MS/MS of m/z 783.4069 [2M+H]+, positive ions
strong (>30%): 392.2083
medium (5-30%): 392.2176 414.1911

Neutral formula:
C22H25N5O2
Instrument:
Bruker timsTOF Pro 2
CE:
stepped 20/40/60 eV
CCS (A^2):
276.3
